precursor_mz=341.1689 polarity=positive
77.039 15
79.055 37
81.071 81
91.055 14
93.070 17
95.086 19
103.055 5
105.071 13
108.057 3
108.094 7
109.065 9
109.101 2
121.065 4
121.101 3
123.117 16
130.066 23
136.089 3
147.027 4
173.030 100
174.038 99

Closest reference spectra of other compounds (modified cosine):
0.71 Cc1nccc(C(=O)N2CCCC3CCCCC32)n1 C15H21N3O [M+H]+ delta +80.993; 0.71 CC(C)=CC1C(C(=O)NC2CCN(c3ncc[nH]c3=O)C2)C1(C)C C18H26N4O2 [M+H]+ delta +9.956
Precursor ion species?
[M+H]+
What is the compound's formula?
C20H24N2OS
Can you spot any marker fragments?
91.055 = benzyl/tropylium, 77.039 = phenyl
Q: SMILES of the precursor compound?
CC(C)=CC1C(C(=O)NC(c2ccccc2)c2nccs2)C1(C)C
Which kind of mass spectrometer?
Bruker timsTOF Pro 2
Collision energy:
60 eV
CCS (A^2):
189.2
